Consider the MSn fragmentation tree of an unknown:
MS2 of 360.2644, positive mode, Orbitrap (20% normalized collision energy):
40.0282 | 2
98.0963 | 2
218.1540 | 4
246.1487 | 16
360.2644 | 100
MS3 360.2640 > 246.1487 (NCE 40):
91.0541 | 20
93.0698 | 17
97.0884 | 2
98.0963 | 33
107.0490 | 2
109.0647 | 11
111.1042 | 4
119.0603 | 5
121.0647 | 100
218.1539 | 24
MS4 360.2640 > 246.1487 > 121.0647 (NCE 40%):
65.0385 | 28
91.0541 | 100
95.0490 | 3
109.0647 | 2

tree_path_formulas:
C21H34N3O2+ -(C6H14N2)-> C15H20NO2+ -(C7H11NO)-> C8H9O+
adduct: [M+H]+
formula: C21H33N3O2
smiles: Cc1ccccc1OCC(=O)N1CCC(CN2CCN(C)CC2C)CC1
